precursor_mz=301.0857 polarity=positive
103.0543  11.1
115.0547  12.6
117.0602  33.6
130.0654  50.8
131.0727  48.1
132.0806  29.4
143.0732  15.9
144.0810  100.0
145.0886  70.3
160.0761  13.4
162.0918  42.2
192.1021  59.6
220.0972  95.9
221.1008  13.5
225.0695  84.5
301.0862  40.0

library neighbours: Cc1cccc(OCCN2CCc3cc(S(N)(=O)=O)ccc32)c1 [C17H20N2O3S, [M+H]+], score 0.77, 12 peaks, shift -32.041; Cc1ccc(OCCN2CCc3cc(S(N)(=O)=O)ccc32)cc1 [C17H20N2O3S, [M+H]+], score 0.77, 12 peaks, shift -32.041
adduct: [M+H]+
candidate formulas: C12H16N2O5S (+1.4 ppm), C13H12N6OS (-3.0 ppm), C13H17FN2OS2 (+6.0 ppm), C14H17ClO5 (+6.6 ppm), C11H17N4O2PS (-8.5 ppm); 59 CHNOPSFCl formulas within 10 ppm
formula: C12H16N2O5S
fragments: 225.0695 C10H13N2O2S+, 220.0972 C12H14NO3+, 192.1021 C11H14NO2+, 145.0886 C10H11N+, 144.0810 C10H10N+
name: 2-[2-(6-sulfamoyl-2,3-dihydro-1H-indol-1-yl)ethoxy]acetic acid
smiles: c1cc2c(cc1S(N)(=O)=O)N(CCOCC(=O)O)CC2
instrument: Bruker timsTOF Pro 2
collision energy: stepped 20/40/60 eV
ccs: 168.8
